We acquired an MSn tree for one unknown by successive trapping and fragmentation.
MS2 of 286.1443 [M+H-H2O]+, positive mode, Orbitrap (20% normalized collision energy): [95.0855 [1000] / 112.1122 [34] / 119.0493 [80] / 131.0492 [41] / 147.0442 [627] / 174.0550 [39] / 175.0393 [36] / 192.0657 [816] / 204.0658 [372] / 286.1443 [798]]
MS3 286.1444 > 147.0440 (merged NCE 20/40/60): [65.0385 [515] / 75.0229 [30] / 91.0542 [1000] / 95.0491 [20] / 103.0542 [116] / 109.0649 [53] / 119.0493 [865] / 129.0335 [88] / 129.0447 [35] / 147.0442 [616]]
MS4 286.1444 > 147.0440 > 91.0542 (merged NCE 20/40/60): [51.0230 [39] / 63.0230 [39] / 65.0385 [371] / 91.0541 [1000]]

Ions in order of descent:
C17H20NO3+ -(C8H13NO)-> C9H7O2+ -(C2O2)-> C7H7+
FORMULA: C17H21NO4
SMILES: C(NC(=O)C1Cc2ccccc2C(=O)O1)C1(O)CCCCC1
